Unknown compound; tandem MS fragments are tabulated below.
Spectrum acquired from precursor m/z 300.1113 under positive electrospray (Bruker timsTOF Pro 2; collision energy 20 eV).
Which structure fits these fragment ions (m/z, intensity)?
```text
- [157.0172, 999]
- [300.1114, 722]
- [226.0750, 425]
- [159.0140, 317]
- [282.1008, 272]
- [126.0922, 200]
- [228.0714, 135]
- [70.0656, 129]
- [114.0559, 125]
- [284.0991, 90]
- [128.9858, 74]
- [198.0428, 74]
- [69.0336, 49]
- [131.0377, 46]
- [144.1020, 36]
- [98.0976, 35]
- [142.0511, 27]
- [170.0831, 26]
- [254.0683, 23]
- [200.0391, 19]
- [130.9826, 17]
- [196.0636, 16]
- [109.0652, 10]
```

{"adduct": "[M+H]+", "neutral_mass": "299.1037", "formula": "C13H18ClN3O3", "rdbe": "6", "name": "3-[1-(4-chloro-1-ethyl-1H-pyrazol-5-yl)-N-cyclopropylformamido]-2-methylpropanoic acid", "smiles": "CCn1ncc(Cl)c1C(=O)N(CC(C)C(=O)O)C1CC1"}
